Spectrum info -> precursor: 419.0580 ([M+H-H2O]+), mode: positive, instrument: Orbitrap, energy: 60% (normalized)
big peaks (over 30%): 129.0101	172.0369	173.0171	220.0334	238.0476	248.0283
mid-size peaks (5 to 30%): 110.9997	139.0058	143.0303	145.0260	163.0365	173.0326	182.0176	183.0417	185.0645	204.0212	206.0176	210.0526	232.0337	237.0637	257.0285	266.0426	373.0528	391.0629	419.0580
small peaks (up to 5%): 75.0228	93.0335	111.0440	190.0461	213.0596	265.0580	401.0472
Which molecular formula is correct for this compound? C19H13BClF3N2O4
2D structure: O=C(Nc1ccc(Cl)cc1B(O)O)c1ccc(Oc2ccc(C(F)(F)F)cc2)nc1
Annotated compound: HSL-IN-1
